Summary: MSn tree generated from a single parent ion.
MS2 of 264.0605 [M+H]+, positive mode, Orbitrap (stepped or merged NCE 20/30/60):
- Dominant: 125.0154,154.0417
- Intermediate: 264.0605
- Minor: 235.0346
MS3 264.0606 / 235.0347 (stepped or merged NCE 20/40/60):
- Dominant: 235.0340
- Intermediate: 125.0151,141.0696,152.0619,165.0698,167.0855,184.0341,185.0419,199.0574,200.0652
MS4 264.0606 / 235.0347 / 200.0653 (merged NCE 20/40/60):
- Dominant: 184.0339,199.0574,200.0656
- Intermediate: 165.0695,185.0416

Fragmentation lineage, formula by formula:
C14H15ClNS+, minus CH3N gives C13H12ClS+, minus Cl gives C13H12S+
Formula: C14H14ClNS. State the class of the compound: Organoheterocyclic compounds / Thienopyridines. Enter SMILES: Clc1ccccc1CN1CCc2sccc2C1. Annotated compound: ticlopidine.
